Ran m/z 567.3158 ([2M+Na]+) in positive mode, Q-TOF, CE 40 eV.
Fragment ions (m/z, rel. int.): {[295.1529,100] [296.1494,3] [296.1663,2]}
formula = C15H20N4O
